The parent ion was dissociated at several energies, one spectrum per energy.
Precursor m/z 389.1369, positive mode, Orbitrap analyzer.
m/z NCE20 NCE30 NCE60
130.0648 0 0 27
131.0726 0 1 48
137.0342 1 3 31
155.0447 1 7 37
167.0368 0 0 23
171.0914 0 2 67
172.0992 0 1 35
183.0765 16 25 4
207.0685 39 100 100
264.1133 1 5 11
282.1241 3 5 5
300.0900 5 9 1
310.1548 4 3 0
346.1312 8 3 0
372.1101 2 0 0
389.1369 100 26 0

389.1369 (C19H22ClN4O3+) dominates at low energy and 207.0685 (C11H12ClN2+) at high energy.
adduct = [M+H]+
fragments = 264.1133 C16H14N3O+; 207.0685 C11H12ClN2+; 183.0765 C8H11N2O3+; 172.0992 C11H12N2+; 171.0914 C11H11N2+; 155.0447 C6H7N2O3+; 137.0342 C6H5N2O2+
formula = C19H21ClN4O3
smiles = CCOC(=O)C1=C(C)NC(=O)NC1c1c(C)nn(-c2ccc(C)cc2)c1Cl
